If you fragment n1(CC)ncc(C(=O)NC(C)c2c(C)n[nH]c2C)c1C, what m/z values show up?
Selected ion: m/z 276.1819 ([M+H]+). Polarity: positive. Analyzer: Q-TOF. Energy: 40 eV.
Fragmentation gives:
TALL, above 30% of base peak: 123.0925 [C7H11N2+]
MEDIUM, 5-30%: 82.0661 109.0405 [C5H5N2O+] 137.0717 [C7H9N2O+]
SHORT, below 5%: 67.0429 97.0767 [C5H9N2+] 111.0917 [C6H11N2+] 154.0986 [C7H12N3O+]
